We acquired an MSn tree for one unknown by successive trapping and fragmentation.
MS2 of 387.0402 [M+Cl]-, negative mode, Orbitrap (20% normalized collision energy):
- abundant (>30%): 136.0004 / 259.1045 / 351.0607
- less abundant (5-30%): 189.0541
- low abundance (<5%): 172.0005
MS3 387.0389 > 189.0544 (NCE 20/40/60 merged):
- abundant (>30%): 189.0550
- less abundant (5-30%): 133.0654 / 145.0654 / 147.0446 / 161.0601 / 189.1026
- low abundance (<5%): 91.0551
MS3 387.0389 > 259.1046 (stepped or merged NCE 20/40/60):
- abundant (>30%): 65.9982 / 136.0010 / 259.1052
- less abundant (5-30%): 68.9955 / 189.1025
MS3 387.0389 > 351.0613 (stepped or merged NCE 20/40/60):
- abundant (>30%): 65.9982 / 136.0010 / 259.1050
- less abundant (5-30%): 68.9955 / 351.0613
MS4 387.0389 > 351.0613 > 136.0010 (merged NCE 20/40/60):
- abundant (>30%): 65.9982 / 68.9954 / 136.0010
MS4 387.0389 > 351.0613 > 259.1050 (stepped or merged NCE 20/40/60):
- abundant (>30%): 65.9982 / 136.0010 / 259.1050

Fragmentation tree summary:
C13H15ClF3N2O4S- -(ClH)-> C13H14F3N2O4S- -(C9H13NO3S)-> C4HF3NO-
{"formula": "C13H15F3N2O4S", "name": "N-(3-METHYLBUTYL)-5-[5-(TRIFLUOROMETHYL)-1,2-OXAZOL-3-YL]FURAN-2-SULFONAMIDE", "smiles": "CC(C)CCNS(=O)(=O)c1ccc(-c2cc(C(F)(F)F)on2)o1"}
